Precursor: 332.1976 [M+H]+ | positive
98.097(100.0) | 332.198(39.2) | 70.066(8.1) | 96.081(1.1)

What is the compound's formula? C18H25N3O3
Peak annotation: 98.097 C6H12N+; 70.066 C4H8N+
Molecular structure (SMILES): O=C(Nc1cccc(C(=O)N2CCOCC2)c1)C1CCCCN1C
Proper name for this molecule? 1-methyl-N-[3-(morpholine-4-carbonyl)phenyl]piperidine-2-carboxamide
Instrument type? Bruker timsTOF Pro 2
CE: stepped 20/40/60 eV
CCS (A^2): 183.2
